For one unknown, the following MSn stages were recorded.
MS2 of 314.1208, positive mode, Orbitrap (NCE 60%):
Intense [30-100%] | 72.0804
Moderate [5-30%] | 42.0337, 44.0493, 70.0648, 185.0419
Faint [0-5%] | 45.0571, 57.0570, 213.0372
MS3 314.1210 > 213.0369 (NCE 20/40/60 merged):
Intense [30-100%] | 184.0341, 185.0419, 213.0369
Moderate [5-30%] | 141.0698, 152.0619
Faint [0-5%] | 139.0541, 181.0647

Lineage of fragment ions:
C18H20NO2S+ -(C5H11NO)-> C13H9OS+
Which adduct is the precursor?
[M+H]+
Provide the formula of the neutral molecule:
C18H19NO2S
SMILES:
CN(C)CCOc1ccc2c(c1)Sc1ccccc1CC2=O
